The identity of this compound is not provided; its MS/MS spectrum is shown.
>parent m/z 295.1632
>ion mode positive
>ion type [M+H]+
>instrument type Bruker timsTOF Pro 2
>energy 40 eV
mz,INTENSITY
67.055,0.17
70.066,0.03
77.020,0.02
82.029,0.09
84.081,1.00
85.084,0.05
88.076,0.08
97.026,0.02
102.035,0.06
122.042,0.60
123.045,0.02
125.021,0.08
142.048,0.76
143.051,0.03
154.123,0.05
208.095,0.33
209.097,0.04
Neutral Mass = 294.1555
Formula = C13H21F3N2O2
Smiles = O=C(CCC(F)(F)F)NC1CCCC1N1CCC(O)C1
